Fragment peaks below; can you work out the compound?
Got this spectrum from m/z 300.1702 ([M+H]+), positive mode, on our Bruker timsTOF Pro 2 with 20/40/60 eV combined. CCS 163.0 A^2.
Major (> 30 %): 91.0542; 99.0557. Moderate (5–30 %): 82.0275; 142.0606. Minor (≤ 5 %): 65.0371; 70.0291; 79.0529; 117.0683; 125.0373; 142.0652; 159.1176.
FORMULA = C17H21N3O2
NAME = 1-(1-benzylcyclopentyl)-3-[(1,2-oxazol-3-yl)methyl]urea
SMILES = O=C(NCc1ccon1)NC1(Cc2ccccc2)CCCC1
